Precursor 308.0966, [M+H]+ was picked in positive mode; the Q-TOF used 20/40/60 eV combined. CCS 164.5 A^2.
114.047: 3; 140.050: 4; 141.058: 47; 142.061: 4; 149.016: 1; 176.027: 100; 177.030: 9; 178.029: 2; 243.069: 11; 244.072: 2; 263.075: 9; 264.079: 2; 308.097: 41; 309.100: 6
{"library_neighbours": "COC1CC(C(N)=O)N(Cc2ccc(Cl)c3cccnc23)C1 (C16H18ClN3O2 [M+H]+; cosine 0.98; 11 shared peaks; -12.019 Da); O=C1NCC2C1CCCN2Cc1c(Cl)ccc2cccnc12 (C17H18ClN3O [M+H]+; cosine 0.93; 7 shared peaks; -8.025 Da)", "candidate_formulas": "C15H15ClFN3O (+1.8 ppm), C15H18ClN3S (-5.4 ppm), C8H18FNO10 (-7.0 ppm); 48 CHNOPSFCl formulas within 10 ppm", "formula": "C15H15ClFN3O", "neutral_losses": "CH3NO (formamide (or NH3 + CO)) to 263.075", "name": "(2S,4R)-1-[(6-chloroquinolin-8-yl)methyl]-4-fluoropyrrolidine-2-carboxamide", "smiles": "NC(=O)C1CC(F)CN1Cc1cc(Cl)cc2cccnc12"}
